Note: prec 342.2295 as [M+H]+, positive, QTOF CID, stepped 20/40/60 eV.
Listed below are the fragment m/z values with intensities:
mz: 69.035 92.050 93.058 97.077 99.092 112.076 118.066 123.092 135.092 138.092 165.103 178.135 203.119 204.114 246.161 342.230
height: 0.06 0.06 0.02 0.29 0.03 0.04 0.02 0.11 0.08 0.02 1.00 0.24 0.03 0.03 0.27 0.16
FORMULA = C19H27N5O
SMILES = Cc1cc(C)n(C(C)CC(=O)N2CCN(Cc3ccccn3)CC2)n1
NAME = 3-(3,5-dimethyl-1H-pyrazol-1-yl)-1-{4-[(pyridin-2-yl)methyl]piperazin-1-yl}butan-1-one
